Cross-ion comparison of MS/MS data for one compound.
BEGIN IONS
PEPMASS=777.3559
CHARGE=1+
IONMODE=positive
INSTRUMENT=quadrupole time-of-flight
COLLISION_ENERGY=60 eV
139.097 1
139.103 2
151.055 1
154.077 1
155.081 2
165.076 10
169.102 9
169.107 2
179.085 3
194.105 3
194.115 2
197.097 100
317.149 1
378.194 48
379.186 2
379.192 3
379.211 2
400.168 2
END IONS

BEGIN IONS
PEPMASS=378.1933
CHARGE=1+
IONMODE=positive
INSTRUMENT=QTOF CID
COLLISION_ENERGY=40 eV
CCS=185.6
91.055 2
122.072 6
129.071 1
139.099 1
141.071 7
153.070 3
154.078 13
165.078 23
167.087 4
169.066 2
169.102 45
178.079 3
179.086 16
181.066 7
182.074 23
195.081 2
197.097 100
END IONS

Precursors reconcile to 377.1833 from 777.3559 as [2M+Na]+, 377.1860 from 378.1933 as [M+H]+.
Neutral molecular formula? C21H23N5O2. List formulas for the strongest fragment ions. from the [M+H]+ precursor, 197.097 C14H13O+, 179.086 C14H11+, 169.102 C13H13+, 165.078 C7H9N4O+, 154.078 C12H10+. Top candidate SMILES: Cc1cccc(Oc2ccccc2CNC(=O)NC2CCc3ncnn3C2)c1.
